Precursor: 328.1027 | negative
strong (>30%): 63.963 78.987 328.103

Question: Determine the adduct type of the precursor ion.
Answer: [M-H]-
Question: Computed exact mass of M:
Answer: 329.1097
Question: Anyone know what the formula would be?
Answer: C15H20FNO4S
Question: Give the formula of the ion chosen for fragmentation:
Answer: C15H19FNO4S-
Question: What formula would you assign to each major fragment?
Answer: 78.987 CH3O2S-; 63.963 O2S-
Question: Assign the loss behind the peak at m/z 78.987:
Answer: C14H16FNO2
Question: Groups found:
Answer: amide, sulfone, benzene ring, aryl fluoride
Question: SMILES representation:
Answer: CS(=O)(=O)CCC(=O)NCC1CCOC1c1ccc(F)cc1
Question: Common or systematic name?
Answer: N-{[(2R,3S)-2-(4-fluorophenyl)oxolan-3-yl]methyl}-3-methanesulfonylpropanamide
Question: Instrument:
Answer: Bruker timsTOF Pro 2
Question: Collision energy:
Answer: 20/40/60 eV combined
Question: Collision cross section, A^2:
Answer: 176.1
